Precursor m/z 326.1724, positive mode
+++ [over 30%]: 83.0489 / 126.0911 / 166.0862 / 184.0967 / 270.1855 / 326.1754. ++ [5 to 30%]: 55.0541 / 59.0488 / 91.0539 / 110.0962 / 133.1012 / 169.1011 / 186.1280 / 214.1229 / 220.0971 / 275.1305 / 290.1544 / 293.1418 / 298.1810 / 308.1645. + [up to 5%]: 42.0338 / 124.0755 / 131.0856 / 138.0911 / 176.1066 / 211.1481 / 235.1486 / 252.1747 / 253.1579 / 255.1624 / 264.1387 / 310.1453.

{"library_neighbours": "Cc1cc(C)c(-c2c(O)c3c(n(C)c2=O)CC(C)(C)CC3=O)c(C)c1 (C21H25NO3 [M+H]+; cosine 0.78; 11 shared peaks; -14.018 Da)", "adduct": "[M+Na]+", "neutral_mass": "303.1834", "candidate_formulas": "C16H27F2NS (-0.2 ppm), C8H23F2N7O3 (+0.4 ppm), C18H25NO3 (-0.9 ppm), C13H26ClN5O (+1.9 ppm), C13H25F4NO2 (+3.4 ppm); 9 CHNOPSFCl formulas within 5 ppm", "formula": "C18H25NO3", "instrument": "Orbitrap ID-X", "collision_energy": "60% (normalized)"}
